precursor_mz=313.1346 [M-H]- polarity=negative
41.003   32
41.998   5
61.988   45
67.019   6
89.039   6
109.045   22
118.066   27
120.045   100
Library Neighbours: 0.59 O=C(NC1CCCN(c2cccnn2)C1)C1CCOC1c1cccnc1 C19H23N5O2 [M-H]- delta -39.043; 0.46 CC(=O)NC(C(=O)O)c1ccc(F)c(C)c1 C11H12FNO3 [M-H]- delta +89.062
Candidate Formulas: C10H23FN4O4S (-1.7 ppm), C13H22N4O3S (+2.0 ppm), C8H17F3N8O2 (-2.5 ppm), C18H19FN2O2 (-3.8 ppm), C8H23ClN8OS (+4.7 ppm); 21 CHNOPSFCl formulas within 5 ppm
Formula: C18H19FN2O2
Fragments: 120.045 C7H6NO-, 118.066 C8H8N-, 109.045 C7H6F-, 67.019 C4H3O-, 41.003 C2HO-
Smiles: Cc1ccc(CNC(=O)C2CCOC2c2ccncc2)cc1F
Instrument: Orbitrap ID-X
Collision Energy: 60% (normalized)
